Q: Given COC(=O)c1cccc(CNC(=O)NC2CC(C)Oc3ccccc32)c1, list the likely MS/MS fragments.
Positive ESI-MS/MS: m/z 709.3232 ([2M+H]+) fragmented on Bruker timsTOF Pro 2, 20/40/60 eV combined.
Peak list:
- SMALL (below 5%): 192.0664,91.0552
- MEDIUM (5-30%): 209.0932,177.0668
- LARGE (above 30% of base peak): 355.1660,147.0814
